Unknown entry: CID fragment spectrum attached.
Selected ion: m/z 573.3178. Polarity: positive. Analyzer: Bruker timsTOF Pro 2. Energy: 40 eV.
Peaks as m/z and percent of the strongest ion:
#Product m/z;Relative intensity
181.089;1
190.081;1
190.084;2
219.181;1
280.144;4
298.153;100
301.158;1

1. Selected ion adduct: [2M+Na]+
2. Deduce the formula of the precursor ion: C30H42N6NaO4+
3. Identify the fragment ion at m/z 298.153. C15H21N3NaO2+
4. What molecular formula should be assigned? C15H21N3O2
5. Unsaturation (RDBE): 7
6. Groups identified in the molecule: amide; lactam; pyridine
7. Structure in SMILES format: Cc1cccc(NC(=O)CN2CCCCCCC2=O)n1
